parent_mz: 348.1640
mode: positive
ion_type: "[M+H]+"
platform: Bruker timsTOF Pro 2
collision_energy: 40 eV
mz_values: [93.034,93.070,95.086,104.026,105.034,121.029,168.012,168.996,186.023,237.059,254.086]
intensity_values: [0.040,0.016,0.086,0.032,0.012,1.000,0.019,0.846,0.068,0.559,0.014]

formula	C19H25NO3S
smiles	O=C(NCC1(C2CC2)CC1)c1ccc(S(=O)(=O)C2CCCC2)cc1
